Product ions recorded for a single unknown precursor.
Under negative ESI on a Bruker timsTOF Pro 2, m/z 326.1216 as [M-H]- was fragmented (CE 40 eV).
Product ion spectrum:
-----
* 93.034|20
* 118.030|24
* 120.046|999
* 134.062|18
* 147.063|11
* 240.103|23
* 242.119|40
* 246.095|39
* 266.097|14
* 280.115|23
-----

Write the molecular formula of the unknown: C16H19F2NO4
Resolved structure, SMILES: COc1ccc(C(NC(=O)C2CCC(F)(F)CC2)C(=O)O)cc1
